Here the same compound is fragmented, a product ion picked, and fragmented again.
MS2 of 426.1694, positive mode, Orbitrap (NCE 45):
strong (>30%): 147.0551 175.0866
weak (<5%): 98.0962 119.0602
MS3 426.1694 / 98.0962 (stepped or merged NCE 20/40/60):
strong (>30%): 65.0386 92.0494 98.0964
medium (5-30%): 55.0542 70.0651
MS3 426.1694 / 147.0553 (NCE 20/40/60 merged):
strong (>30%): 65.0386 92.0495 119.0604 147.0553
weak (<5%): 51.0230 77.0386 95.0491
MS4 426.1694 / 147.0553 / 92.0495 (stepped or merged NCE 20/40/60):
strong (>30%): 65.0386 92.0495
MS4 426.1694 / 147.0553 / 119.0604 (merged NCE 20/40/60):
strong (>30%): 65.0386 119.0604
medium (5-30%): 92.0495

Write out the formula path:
C22H25ClN5O2+, minus C16H13ClN4O2 gives C6H12N+
C22H25ClN5O2+, minus C14H18ClN3O gives C8H7N2O+, minus C2HNO gives C6H6N+
C22H25ClN5O2+, minus C14H18ClN3O gives C8H7N2O+, minus CO gives C7H7N2+
1. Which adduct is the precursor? [M+H]+
2. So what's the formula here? C22H24ClN5O2
3. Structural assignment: O=c1[nH]c2ccccc2n1CCCN1CCC(n2c(=O)[nH]c3cc(Cl)ccc32)CC1
4. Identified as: domperidone
